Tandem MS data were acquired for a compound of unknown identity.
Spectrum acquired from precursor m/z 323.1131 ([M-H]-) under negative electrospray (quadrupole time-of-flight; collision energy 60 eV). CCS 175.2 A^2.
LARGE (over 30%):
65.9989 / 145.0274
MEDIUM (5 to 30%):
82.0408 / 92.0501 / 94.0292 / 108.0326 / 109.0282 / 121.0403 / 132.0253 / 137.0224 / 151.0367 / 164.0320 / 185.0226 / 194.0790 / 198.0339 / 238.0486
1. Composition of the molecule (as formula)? C15H15F3N4O
2. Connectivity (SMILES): Cc1n[nH]nc1C(=O)N(Cc1ccc(C(F)(F)F)cc1)C1CC1
3. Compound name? N-cyclopropyl-5-methyl-N-{[4-(trifluoromethyl)phenyl]methyl}-2H-1,2,3-triazole-4-carboxamide
